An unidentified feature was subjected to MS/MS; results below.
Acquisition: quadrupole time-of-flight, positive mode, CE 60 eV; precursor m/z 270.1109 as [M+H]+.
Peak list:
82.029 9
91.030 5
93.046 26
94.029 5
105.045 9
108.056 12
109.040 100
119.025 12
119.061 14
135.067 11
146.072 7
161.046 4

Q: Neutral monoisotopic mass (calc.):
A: 269.1025
Q: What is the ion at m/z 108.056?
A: C5H6N3+
Q: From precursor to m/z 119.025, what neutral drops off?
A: C6H9N5
Q: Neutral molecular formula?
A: C12H11N7O
Q: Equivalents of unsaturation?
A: 11
Q: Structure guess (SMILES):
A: Cn1cc(C(=O)Nc2ccc(-n3cncn3)nc2)cn1
